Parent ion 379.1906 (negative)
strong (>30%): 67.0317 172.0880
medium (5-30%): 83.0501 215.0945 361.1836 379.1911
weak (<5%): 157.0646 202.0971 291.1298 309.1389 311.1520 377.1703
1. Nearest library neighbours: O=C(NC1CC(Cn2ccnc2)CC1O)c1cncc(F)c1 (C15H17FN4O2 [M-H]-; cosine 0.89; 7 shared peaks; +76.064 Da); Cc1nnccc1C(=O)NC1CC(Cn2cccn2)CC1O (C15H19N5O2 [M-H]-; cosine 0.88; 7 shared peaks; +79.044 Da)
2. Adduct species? [M-H]-
3. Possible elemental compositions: C19H37ClOS2 (+1.2 ppm), C20H24N6O2 (+4.7 ppm), C15H33N4O3PS (-8.5 ppm); 59 CHNOPSFCl formulas within 10 ppm
4. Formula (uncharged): C20H24N6O2
5. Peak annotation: 361.1836 C20H21N6O-, 311.1520 C17H19N4O2-, 215.0945 C11H11N4O-, 172.0880 C10H10N3-, 83.0501 C5H7O-, 67.0317 C3H3N2-
6. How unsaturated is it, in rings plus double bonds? 12
7. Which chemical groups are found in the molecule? amide, alcohol, benzene ring, pyrazole, pyrimidine
8. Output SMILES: CN(C)c1ncnc2cc(C(=O)NC3CC(Cn4cccn4)CC3O)ccc12
9. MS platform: Bruker timsTOF Pro 2
10. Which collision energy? 40 eV
11. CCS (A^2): 202.8
